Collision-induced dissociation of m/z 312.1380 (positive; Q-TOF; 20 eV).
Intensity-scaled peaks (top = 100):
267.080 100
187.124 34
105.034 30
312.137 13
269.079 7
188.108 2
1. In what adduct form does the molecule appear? [M+H]+
2. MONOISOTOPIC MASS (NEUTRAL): 311.1304
3. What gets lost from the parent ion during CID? C2H7N (dimethylamine or ethylamine) to 267.080
4. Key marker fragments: 105.034 = benzoyl
5. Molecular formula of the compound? C14H21N3O3S
6. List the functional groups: amide, sulfonamide, benzene ring, piperidine
7. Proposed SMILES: CN(C)S(=O)(=O)NC1CCCN(C(=O)c2ccccc2)C1
8. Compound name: [(1-benzoylpiperidin-3-yl)sulfamoyl]dimethylamine
